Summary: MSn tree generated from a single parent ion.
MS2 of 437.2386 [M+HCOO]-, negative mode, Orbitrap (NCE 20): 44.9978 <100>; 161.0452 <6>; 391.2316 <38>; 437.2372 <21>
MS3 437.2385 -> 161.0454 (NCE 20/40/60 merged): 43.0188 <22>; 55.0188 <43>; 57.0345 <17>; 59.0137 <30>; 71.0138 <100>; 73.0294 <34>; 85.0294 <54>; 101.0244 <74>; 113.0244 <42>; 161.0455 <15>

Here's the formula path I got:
C20H37O10- -(C14H28O5)-> C6H9O5-
Determine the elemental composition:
C19H36O8
Predicted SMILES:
CC(O)CCC1C(COC2OC(CO)C(O)C(O)C2O)CC(O)CC1(C)C
